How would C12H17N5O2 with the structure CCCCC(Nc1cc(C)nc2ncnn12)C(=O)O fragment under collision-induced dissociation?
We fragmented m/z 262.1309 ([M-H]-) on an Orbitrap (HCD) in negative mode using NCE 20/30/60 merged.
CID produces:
41.0140 = 7; 66.0092 = 22; 83.0358 = 5
91.0296 = 7; 133.0514 = 100 C6H5N4-; 148.0624 = 10 C6H6N5-
218.1407 = 4 C11H16N5-; 262.1311 = 17 C12H16N5O2-
